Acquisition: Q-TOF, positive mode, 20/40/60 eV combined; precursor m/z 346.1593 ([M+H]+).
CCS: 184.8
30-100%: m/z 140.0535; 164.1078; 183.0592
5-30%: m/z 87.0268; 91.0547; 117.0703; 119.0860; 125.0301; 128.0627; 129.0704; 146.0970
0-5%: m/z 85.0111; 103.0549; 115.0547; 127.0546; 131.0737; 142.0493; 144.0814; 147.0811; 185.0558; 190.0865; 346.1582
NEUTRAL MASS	345.1511
CANDIDATE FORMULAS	C18H23N3O2S (+2.7 ppm), C12H26Cl2FN5O (+6.3 ppm), C15H27N3O2S2 (-7.1 ppm); 59 CHNOPSFCl formulas within 10 ppm
FORMULA	C18H23N3O2S
FRAGMENTS	183.0592 C8H11N2OS+, 164.1078 C10H14NO+, 140.0535 C7H10NS+
DIAGNOSTIC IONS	91.0547 = benzyl/tropylium
RDBE	9
GROUPS	alcohol, urea, benzene ring, thiazole
SMILES	CCc1cnc(C(C)NC(=O)N2CCc3ccccc3C2CO)s1
